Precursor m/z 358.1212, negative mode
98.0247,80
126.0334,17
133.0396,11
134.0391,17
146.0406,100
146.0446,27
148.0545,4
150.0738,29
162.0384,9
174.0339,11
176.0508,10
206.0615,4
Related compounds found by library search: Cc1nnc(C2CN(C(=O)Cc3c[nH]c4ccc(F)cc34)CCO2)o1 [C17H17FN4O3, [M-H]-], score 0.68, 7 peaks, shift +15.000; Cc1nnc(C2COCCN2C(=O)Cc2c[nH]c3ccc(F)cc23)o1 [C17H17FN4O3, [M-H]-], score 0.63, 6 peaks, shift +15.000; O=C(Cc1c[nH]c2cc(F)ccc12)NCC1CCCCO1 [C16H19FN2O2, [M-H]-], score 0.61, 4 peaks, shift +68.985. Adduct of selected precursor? [M-H]-. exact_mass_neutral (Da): 359.1281. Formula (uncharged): C18H18FN3O4. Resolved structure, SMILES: O=C(C1CCN(c2ccc(F)cc2)C1=O)N1CC(c2cc(CO)on2)C1. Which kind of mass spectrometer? Bruker timsTOF Pro 2. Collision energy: 60 eV. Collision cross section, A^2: 189.0.
